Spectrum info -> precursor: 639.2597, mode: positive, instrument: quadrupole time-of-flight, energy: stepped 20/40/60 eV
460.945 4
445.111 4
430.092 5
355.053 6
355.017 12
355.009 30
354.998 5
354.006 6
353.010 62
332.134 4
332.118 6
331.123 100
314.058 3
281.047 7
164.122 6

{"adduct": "[2M+Na]+", "formula": "C13H19F3N2O3"}
